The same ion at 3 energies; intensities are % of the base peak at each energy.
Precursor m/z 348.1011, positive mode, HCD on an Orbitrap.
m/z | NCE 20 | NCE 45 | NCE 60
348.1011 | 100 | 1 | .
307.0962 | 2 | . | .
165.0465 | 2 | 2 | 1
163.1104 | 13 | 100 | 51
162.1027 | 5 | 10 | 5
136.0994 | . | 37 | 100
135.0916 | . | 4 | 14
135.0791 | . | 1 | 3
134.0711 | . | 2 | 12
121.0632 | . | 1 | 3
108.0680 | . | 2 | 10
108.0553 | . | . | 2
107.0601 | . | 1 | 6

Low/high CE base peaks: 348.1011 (C16H18N3O4S+) / 136.0994 (C8H12N2+).
Precursor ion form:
[M+H]+
Which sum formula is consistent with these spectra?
C16H17N3O4S
Please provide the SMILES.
O=S(=O)(Nc1ccc(N2CCCC2)nc1)c1cccc2c1OCO2
